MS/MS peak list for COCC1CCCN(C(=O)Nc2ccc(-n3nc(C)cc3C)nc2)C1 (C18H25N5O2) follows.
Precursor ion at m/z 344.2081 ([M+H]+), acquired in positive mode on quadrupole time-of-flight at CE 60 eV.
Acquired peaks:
intense: 119.025 [C6H3N2O+],171.056 [C10H7N2O+],172.063,174.067 [C9H8N3O+],215.093 [C11H11N4O+]
moderate: 91.030 [C5H3N2+],131.061,147.056 [C8H7N2O+],157.040 [C9H5N2O+],158.048,159.046,183.043
CCS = 188.2
